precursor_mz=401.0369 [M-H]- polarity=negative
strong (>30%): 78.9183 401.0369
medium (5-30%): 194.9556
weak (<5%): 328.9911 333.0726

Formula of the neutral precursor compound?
C16H15BrN6O2
Are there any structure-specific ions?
78.9183 = bromide
Detected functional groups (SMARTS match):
amide, benzene ring, pyrazole, pyrimidine, aryl bromide
Tentative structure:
CNC(=O)Cn1cc(Nc2cc(Oc3ccccc3Br)ncn2)cn1
Instrument:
Orbitrap ID-X
Collision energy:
stepped or merged NCE 20/30/60
